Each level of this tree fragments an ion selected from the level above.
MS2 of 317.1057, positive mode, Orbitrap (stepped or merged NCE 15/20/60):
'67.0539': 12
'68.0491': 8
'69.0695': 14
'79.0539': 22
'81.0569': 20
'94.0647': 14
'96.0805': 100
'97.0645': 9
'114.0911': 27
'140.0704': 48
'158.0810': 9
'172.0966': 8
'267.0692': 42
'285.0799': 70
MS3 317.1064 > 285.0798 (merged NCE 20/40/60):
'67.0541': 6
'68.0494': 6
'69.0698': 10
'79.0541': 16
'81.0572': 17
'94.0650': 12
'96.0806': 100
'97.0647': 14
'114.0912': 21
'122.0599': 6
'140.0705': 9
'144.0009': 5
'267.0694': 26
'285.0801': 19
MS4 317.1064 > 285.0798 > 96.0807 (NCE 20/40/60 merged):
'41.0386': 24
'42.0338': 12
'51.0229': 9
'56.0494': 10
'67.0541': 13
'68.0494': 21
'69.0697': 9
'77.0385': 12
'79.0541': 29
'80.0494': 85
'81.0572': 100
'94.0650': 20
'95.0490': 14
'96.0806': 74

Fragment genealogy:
C14H19ClFN2O3+ -(CH4O)-> C13H15ClFN2O2+ -(C7H5ClFNO2)-> C6H10N+
- PRECURSOR_TYPE: [M+H]+
- Which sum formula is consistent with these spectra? C14H18ClFN2O3
- SMILES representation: COC1(CO)CCN(C(=O)Nc2cccc(F)c2Cl)CC1
